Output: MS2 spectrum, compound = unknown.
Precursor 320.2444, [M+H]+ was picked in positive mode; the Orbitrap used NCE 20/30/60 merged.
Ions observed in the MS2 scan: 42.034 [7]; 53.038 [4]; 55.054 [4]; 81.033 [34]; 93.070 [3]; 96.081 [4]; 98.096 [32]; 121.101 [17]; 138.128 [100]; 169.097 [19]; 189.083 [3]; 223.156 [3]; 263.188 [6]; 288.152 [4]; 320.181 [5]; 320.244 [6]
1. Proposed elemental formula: C17H29N5O
2. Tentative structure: N(N=C1CC(C)(C)NC(C)(C)C1)C(=O)c1cc(C(C)(C)C)[nH]n1
